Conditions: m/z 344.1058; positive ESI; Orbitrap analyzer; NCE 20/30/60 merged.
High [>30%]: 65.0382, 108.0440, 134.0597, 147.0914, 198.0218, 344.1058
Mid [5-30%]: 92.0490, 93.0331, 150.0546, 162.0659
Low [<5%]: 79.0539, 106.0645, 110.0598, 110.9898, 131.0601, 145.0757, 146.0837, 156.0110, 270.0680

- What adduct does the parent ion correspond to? [M+H]+
- Exact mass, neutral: 343.0991
- Which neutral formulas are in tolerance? C14H21ClF3NOS (+0.2 ppm), C17H17N3O3S (-1.6 ppm), C12H20F2NO6P (-3.2 ppm); 41 CHNOPSFCl formulas within 5 ppm
- From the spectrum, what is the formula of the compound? C17H17N3O3S
- Exercise: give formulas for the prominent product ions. 198.0218 C8H8NO3S+, 156.0110 C6H6NO2S+, 147.0914 C9H11N2+, 134.0597 C8H8NO+, 92.0490 C6H6N+
- Proposed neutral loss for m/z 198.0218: C9H10N2
- Putative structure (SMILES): CC(=O)Nc1ccc(S(=O)(=O)n2cnc3cc(C)c(C)cc32)cc1
